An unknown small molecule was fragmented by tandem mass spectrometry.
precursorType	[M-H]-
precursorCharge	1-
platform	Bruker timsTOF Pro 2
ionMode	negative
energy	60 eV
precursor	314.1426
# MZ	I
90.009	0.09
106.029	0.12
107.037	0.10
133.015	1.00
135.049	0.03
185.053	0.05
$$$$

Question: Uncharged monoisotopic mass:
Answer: 315.1495
Question: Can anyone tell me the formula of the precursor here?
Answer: C16H17FN5O-
Question: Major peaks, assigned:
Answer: 135.049 C8H6FN-; 133.015 C5HN4O-; 90.009 C4N3-
Question: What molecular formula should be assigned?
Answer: C16H18FN5O
Question: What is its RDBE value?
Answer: 10
Question: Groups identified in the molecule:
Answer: nitrile, urea, benzene ring, pyrazole, aryl fluoride
Question: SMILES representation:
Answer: CC(C)(C)n1cc(C#N)c(NC(=O)NCc2cccc(F)c2)n1
